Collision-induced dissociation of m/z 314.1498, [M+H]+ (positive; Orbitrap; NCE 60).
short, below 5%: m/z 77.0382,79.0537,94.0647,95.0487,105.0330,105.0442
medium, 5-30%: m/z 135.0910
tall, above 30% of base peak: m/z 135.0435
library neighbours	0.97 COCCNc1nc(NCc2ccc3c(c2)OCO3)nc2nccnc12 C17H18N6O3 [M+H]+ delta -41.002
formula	C17H19N3O3
diagnostic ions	135.0435 = methylenedioxybenzyl or methoxybenzoyl
smiles	C1Cc2nc(C)[nH]c2CC1C(=O)NCc1ccc2c(c1)OCO2
